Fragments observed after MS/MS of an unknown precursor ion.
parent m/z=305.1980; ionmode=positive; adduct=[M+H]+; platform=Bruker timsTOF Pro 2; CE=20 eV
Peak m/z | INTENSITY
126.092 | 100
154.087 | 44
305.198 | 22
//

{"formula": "C16H24N4O2", "smiles": "CCC(C(=O)N(C)c1cccnc1N(C)C)N1CCCC1=O"}
